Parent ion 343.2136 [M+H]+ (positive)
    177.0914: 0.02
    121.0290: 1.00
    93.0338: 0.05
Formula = C19H26N4O2
Groups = amide, benzene ring, piperidine
Smiles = CCC(C)Oc1ccc(C(=O)N2CCCC(Cn3ccnn3)C2)cc1
Instrument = Bruker timsTOF Pro 2
Collision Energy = 40 eV
Ccs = 189.6
